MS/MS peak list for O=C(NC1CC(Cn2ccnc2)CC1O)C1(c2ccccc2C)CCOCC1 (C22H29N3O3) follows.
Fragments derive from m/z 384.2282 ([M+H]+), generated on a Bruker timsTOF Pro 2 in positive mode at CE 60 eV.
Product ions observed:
[157.102, 25] [145.102, 44] [142.078, 49] [131.086, 71] [130.078, 16] [129.070, 18] [119.086, 65] [117.070, 88] [115.055, 28] [105.070, 100] [96.082, 12] [91.055, 32]
